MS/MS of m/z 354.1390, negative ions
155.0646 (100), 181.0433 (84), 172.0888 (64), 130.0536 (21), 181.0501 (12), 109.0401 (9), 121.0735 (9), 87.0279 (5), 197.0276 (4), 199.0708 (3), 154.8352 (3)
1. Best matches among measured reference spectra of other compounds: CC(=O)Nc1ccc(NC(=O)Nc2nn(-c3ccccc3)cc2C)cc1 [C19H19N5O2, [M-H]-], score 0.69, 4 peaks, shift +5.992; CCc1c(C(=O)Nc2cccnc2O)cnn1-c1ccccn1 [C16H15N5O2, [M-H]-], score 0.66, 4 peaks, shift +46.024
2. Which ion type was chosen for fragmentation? [M-H]-
3. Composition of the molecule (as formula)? C18H21N5OS
4. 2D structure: CCc1nc(C(C)NC(=O)Nc2cnn(-c3ccccc3)c2C)cs1
5. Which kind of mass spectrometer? Bruker timsTOF Pro 2
6. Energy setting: 20/40/60 eV combined
7. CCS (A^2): 198.1
